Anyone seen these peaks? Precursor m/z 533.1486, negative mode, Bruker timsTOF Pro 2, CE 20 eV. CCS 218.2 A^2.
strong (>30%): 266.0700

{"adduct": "[2M-H]-", "formula": "C12H14ClN3O2", "fragments": "266.0700 C12H13ClN3O2-"}
